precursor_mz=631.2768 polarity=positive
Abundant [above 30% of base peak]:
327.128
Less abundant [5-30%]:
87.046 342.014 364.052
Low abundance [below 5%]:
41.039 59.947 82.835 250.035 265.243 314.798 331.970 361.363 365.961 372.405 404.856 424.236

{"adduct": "[2M+Na]+", "neutral_mass": "304.1423", "formula": "C16H20N2O4", "smiles": "CC1CCC(O)(CNC(=O)c2cccc3oc(=O)[nH]c23)CC1", "name": "N-[(1-hydroxy-4-methylcyclohexyl)methyl]-2-oxo-2,3-dihydro-1,3-benzoxazole-4-carboxamide", "instrument": "Bruker timsTOF Pro 2", "collision_energy": "stepped 20/40/60 eV", "ccs": "236.0"}
